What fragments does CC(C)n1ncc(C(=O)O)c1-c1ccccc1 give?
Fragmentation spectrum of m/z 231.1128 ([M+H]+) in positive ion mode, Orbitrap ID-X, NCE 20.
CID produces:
**Abundant, over 30%** 171.0553 [C10H7N2O+], 189.0658 [C10H9N2O2+]
**Less abundant, 5 to 30%** 213.1022 [C13H13N2O+], 231.1127 [C13H15N2O2+]
